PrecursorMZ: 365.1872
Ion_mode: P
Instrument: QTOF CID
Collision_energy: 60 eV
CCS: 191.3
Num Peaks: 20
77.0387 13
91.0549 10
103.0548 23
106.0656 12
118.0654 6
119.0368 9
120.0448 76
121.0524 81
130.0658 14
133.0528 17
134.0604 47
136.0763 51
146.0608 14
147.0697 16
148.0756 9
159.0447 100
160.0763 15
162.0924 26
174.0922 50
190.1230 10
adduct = [M+H]+
formula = C22H24N2O3
smiles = COc1ccccc1N1CCC(NC(=O)c2oc3ccccc3c2C)CC1
